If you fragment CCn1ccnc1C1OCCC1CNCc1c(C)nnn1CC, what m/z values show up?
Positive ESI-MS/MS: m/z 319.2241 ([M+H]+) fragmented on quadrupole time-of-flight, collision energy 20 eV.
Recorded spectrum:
208.145 999
319.225 885
167.118 642
237.172 330
165.103 192
195.150 122
124.087 108
96.081 70
177.103 61
179.119 55
86.097 51
97.076 45
291.218 43
125.107 39
126.103 39
152.083 38
109.076 36
199.145 30
Collision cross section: 172.0
